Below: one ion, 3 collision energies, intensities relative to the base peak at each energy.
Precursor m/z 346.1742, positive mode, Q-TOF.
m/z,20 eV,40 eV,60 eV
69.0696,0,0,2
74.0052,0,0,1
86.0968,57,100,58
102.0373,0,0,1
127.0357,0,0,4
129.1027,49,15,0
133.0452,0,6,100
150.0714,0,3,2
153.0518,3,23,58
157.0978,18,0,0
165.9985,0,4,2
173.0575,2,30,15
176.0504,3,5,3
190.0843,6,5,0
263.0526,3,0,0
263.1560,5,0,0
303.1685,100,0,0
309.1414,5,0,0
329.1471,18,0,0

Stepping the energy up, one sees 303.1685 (C15H22F3N2O+) lose its lead to 133.0452 (C9H6F+).
1. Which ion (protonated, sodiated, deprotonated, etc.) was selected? [M+H]+
2. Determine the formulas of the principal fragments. 329.1471 C16H20F3N2O2+, 303.1685 C15H22F3N2O+, 173.0575 C9H8F3+, 157.0978 C7H13N2O2+, 133.0452 C9H6F+, 129.1027 C6H13N2O+, 86.0968 C5H12N+
3. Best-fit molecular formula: C16H22F3N3O2
4. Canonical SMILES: CC(C)CC(NC(N)=O)C(=O)NCCc1ccc(C(F)(F)F)cc1
